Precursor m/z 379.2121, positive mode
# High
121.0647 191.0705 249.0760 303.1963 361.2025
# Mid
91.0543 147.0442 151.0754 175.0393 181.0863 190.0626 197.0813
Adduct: [M+H]+
Neutral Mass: 378.2042
Formula: C21H30O6
Fragments: 303.1963 C19H27O3+; 191.0705 C11H11O3+; 121.0647 C8H9O+
Smiles: C1(OC)=C(OC)C(=O)C(C)=C(C=C(CCCCCCCCC)C(=O)O)C1=O
Instrument: Orbitrap ID-X, MSn scans merged into one pseudo-MS2
Collision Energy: stepped or merged NCE 15/20/40/60
